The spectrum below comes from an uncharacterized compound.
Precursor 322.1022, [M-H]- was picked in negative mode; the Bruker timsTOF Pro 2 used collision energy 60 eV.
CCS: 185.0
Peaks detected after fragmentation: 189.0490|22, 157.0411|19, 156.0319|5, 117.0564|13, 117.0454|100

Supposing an [M-H]- ion, M works out to 322.1022 + 1.0073 = 323.1095 Da.
Accurate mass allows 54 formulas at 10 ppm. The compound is C18H17N3OS (+0.8 ppm, 12 rings plus double bonds).
Can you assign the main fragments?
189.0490 C10H9N2S-, loss of C8H7NO
117.0564 C8H7N-, loss of C10H9N2OS
Result: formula C18H17N3OS, SMILES Cc1csc(-c2cccc(NC(=O)CCc3ccccn3)c2)n1
